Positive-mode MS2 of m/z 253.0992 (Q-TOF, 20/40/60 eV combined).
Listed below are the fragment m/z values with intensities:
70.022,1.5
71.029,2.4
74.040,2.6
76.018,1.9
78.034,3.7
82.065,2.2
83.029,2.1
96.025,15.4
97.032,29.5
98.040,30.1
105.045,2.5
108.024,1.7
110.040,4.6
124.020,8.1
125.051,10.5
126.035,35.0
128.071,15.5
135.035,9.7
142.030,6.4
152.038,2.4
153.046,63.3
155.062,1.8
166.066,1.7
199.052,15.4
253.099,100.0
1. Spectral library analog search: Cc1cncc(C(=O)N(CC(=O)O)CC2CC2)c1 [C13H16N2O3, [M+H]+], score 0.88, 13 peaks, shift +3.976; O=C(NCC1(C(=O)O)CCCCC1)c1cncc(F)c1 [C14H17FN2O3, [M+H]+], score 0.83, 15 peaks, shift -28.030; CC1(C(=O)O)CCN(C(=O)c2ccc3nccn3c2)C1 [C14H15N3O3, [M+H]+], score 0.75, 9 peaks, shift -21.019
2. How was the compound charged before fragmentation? [M+H]+
3. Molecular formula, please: C12H13FN2O3
4. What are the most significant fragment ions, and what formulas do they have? 153.046 C7H6FN2O+, 126.035 C6H5FNO+, 98.040 C5H5FN+
5. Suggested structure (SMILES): O=C(O)CN(CC1CC1)C(=O)c1cncc(F)c1
